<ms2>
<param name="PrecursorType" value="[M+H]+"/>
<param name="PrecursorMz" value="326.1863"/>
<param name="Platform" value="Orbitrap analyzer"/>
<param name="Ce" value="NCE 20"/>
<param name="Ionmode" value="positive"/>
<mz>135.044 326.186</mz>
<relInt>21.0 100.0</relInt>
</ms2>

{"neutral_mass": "325.1790", "formula": "C19H23N3O2", "precursor_ion": "C19H24N3O2+", "smiles": "Cc1ccc(O)cc1C(=O)N1CCCC2c3ncn(C)c3CCC21"}
